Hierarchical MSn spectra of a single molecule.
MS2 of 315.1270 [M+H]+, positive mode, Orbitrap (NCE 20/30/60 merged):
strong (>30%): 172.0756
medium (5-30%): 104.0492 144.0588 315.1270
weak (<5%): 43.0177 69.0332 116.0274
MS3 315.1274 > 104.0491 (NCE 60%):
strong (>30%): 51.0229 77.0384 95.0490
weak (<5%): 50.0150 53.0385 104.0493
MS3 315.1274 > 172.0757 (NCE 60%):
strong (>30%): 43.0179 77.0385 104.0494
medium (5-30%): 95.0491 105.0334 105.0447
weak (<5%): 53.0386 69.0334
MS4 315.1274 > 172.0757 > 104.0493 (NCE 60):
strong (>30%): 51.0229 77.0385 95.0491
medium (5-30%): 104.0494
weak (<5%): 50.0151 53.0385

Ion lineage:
C16H19N4OS+ -(C5H9N3S)-> C11H10NO+
- What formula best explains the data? C16H18N4OS
- Deduced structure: CCn1c(C)nnc1SCc1nc(-c2ccccc2)oc1C
